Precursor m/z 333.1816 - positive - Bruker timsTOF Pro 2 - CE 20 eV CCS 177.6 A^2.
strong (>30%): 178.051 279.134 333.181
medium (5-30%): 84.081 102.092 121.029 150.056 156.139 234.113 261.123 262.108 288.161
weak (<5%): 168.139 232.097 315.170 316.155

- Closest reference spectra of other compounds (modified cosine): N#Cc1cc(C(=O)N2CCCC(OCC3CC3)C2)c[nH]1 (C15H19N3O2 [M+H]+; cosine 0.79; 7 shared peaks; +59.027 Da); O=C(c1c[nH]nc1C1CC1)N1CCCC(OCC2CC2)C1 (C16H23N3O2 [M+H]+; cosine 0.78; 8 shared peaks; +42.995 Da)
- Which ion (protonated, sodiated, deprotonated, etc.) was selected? [M+H]+
- Monoisotopic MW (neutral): 332.1736
- Possible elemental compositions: C11H24N8O2S (+0.1 ppm), C18H24N2O4 (+2.2 ppm), C21H23F3 (-2.6 ppm), C18H25ClN4 (-7.4 ppm), C13H22F2N6O2 (-8.8 ppm); 35 CHNOPSFCl formulas within 10 ppm
- Which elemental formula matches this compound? C18H24N2O4
- Calculate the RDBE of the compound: 8
- SMILES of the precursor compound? NC(=O)COc1ccccc1C(=O)N1CCCC(OCC2CC2)C1
- Name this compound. 2-{2-[3-(cyclopropylmethoxy)piperidine-1-carbonyl]phenoxy}acetamide
